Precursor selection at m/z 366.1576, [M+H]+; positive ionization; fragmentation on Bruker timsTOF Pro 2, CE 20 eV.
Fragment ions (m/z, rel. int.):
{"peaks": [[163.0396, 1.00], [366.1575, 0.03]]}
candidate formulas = C11H21ClFN9O2 (+3.4 ppm), C14H25FN3O5P (-3.5 ppm), C19H19N5O3 (+4.2 ppm), C15H24FNO8 (+4.7 ppm); 68 CHNOPSFCl formulas within 10 ppm
formula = C19H19N5O3
precursor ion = C19H20N5O3+
fragments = 163.0396 C9H7O3+
smiles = c1cccc(NC(=O)c2cccc3c2OCCO3)c1-c1nnnn1C(C)C
